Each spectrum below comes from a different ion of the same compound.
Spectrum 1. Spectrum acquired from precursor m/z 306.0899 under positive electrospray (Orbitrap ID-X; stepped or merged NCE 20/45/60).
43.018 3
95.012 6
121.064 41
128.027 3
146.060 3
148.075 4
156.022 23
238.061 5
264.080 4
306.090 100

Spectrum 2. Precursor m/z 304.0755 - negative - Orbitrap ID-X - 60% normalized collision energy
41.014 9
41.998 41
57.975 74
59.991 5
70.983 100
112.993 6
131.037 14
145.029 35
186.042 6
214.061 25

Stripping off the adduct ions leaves 305.0826 from 306.0899 as [M+H]+, 305.0828 from 304.0755 as [M-H]-.
Give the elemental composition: C14H15N3O3S. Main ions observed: from the [M-H]- precursor, 214.061 C11H8N3O2-; 186.042 C10H6N2O2-; 41.998 CNO-. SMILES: COc1ccc(Cc2n[nH]c(SCC(C)=O)nc2=O)cc1.
